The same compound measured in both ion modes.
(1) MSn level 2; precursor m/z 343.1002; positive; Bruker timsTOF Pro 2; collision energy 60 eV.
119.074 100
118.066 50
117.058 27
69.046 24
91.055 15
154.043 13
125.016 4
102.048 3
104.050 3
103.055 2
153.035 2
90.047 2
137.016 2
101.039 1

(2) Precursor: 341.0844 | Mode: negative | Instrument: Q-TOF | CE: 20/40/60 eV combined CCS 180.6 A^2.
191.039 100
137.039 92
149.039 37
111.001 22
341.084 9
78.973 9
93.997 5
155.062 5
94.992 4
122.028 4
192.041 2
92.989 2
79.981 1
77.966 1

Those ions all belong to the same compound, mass 342.0929 from 343.1002 as [M+H]+; 342.0917 from 341.0844 as [M-H]-.
{"formula": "C14H19ClN4O2S", "fragments": "from the [M+H]+ precursor, 119.074 C8H9N+; 118.066 C8H8N+; 117.058 C8H7N+; 91.055 C7H7+; 69.046 C3H5N2+", "smiles": "CCCNS(=O)(=O)NCC(c1ccc(Cl)cc1)n1ccnc1"}
